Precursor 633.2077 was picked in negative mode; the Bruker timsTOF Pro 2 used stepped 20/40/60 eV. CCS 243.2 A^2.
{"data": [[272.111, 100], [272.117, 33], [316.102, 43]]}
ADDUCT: [2M-H]-
FORMULA: C17H19NO3S
SMILES: c1(C(=O)N(C)C(CC)Cc2ccccc2)ccc(C(=O)O)s1
